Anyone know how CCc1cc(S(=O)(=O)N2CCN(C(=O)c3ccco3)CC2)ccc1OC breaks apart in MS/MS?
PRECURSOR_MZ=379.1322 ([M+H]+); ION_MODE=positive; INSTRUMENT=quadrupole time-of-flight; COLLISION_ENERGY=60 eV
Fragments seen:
>30% | 120.057 [C8H8O+] 105.070 [C8H9+] 103.055 [C8H7+] 95.013 [C5H3O2+] 91.054 [C7H7+] 79.054 [C6H7+] 77.039 [C6H5+]
5-30% | 151.076 [C9H11O2+] 135.081 [C9H11O+] 123.081 [C8H11O+] 119.050 [C8H7O+] 115.055 [C9H7+] 108.057 [C7H8O+] 105.034 [C7H5O+] 84.068 [C4H8N2+] 68.050 [C4H6N+]
